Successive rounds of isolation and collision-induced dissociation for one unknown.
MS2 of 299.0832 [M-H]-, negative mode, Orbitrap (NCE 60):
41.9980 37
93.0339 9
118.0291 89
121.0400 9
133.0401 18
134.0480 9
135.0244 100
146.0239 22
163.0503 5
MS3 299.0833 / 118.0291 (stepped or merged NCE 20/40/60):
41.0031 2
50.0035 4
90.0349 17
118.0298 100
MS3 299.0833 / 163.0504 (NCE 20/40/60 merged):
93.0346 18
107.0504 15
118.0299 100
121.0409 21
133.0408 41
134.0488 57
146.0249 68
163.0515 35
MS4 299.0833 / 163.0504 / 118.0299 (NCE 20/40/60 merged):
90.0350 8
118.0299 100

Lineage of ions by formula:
C16H12FN2O3-, minus C9H8FNO2 gives C7H4NO-
C16H12FN2O3-, minus C8H5FO gives C8H7N2O2-, minus CH3NO gives C7H4NO-
Elemental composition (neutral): C16H13FN2O3. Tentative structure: O=C(Cc1ccc(F)cc1)NN=Cc1ccc2c(c1)OCO2.
